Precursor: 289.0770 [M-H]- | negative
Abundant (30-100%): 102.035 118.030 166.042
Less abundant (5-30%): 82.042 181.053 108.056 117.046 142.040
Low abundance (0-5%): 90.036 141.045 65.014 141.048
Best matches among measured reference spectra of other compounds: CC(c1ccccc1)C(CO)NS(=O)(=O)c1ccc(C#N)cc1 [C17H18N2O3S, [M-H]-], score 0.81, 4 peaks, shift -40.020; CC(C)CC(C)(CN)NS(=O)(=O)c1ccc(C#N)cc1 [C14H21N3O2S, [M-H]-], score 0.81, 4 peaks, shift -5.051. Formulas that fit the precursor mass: C11H8F2N8 (+1.0 ppm), C7H13F3N4O5 (+1.6 ppm), C13H14N4O2S (+1.8 ppm), C7H16F2N4O4S (-6.1 ppm), C10H20F2O3S2 (+7.2 ppm); 47 CHNOPSFCl formulas within 10 ppm. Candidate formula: C13H14N4O2S. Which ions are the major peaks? 108.056 C5H6N3-; 102.035 C7H4N-; 90.036 C6H4N-; 82.042 C3H4N3-. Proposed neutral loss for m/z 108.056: C8H7NO2S. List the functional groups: nitrile; sulfonamide; benzene ring; pyrazole. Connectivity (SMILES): CC(C)n1nccc1NS(=O)(=O)c1ccc(C#N)cc1. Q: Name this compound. 4-cyano-N-[1-(propan-2-yl)-1H-pyrazol-5-yl]benzene-1-sulfonamide. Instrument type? Bruker timsTOF Pro 2. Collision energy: 60 eV. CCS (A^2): 163.8.
